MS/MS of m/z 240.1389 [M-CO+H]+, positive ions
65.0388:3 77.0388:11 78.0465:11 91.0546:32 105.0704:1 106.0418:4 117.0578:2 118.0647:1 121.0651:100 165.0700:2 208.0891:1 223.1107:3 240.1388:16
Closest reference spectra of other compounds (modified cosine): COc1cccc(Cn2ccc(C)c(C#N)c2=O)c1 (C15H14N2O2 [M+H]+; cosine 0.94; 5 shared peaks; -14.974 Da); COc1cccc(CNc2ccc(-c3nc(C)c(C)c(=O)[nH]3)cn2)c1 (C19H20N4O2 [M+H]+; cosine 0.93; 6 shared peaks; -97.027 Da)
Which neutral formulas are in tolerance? C9H19ClFN5O (+1.2 ppm), C17H17NO2 (+2.3 ppm), C7H18FN7OS (-4.6 ppm); 16 CHNOPSFCl formulas within 10 ppm
Neutral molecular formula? C17H17NO2
Identify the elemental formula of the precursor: C16H18NO+
Fragment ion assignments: 121.0651 C8H9O+, 91.0546 C7H7+, 78.0465 C6H6+
Candidate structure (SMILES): C1(C(=O)NCc2cccc(OC)c2)Cc2ccccc21
Instrument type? Bruker timsTOF Pro 2
Energy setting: stepped 20/40/60 eV
Collision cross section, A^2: 158.0
